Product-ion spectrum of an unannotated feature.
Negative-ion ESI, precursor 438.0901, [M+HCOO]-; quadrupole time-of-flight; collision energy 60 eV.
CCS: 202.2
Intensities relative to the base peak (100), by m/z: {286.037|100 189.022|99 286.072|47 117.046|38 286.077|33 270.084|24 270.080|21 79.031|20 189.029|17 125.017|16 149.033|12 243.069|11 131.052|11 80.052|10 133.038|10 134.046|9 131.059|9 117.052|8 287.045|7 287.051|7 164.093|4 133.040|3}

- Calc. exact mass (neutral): 393.0914
- What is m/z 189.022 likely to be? C10H6ClN2-
- Anyone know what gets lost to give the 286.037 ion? C5H12O3S
- Which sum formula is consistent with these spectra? C18H20ClN3O3S
- RDB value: 10
- Can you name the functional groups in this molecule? ester; amide; methoxy; thioether; benzene ring; pyrazole; aryl chloride
- What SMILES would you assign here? COC(=O)C1(NC(=O)c2cnn(Cc3ccccc3Cl)c2)CCSCC1
